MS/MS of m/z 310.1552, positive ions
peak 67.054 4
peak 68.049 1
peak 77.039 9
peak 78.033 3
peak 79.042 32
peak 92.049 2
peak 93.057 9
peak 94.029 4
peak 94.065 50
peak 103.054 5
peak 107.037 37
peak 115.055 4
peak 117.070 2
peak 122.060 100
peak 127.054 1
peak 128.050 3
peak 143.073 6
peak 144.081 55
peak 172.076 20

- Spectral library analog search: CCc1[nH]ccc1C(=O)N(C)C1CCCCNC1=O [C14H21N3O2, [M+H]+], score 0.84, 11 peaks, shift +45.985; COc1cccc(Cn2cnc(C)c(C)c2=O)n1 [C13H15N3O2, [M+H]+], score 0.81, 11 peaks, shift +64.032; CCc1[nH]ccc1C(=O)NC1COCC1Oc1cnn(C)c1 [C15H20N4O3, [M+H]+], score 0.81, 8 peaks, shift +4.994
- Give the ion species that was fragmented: [M+H]+
- Formulas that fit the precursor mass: C18H19N3O2 (+0.6 ppm), C11H24N3O5P (+8.3 ppm), C13H25FNO4P (-8.4 ppm); 27 CHNOPSFCl formulas within 10 ppm
- Chemical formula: C18H19N3O2
- For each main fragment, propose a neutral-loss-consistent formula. 144.081 C10H10N+; 122.060 C7H8NO+; 107.037 C6H5NO+; 94.065 C6H8N+; 79.042 C5H5N+
- Substructure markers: 77.039 = phenyl
- Putative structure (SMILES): CCc1[nH]ccc1C(=O)NCc1cc2ccccc2n(C)c1=O
- Identity: 2-ethyl-N-[(1-methyl-2-oxo-1,2-dihydroquinolin-3-yl)methyl]-1H-pyrrole-3-carboxamide
- Which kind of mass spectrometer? Bruker timsTOF Pro 2
- Collision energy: 60 eV
- Collision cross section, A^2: 174.4
